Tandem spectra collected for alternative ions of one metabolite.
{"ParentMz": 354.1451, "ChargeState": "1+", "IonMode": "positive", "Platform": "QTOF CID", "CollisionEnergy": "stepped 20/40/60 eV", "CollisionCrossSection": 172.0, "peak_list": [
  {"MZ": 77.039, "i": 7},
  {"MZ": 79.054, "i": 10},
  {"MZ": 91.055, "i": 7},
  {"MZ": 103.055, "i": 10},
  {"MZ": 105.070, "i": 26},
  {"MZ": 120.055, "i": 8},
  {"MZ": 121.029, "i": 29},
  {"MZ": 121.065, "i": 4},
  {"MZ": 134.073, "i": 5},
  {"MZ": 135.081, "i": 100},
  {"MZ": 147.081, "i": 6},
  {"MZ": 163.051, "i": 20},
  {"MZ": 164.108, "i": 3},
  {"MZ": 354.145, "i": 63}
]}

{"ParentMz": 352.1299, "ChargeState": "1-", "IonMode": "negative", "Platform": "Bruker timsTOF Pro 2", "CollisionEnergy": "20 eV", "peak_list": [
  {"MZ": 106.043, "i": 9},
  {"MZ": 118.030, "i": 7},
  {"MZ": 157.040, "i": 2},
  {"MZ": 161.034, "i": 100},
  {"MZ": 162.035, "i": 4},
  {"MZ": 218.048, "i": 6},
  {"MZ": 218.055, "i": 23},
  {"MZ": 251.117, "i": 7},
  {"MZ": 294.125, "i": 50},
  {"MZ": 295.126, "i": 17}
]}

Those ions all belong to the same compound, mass 353.1378 from 354.1451 as [M+H]+; 353.1372 from 352.1299 as [M-H]-.
- Formula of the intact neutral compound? C19H19N3O4
- Write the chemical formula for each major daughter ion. from the [M-H]- precursor, 294.125 C17H16N3O2-; 161.034 C8H5N2O2-; 118.030 C7H4NO-
- SMILES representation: COc1ccc(CCNC(=O)COc2ccc(-c3nnco3)cc2)cc1
